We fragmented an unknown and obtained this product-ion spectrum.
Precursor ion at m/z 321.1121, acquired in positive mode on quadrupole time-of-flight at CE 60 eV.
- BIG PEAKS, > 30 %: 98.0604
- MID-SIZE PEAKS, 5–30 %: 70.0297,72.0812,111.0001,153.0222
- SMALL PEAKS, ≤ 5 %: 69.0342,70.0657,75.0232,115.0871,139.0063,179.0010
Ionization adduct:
[M+H]+
Deduce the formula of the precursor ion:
C15H18ClN4O2+
Name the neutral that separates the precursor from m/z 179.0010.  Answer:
C7H14N2O
Indicative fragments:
70.0657 = pyrrolinium (proline/pyrrolidine immonium)
Chemical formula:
C15H17ClN4O2
Proposed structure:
O=C(NCCc1nc(-c2cccc(Cl)c2)no1)N1CCCC1
Which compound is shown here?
N-{2-[3-(3-chlorophenyl)-1,2,4-oxadiazol-5-yl]ethyl}pyrrolidine-1-carboxamide
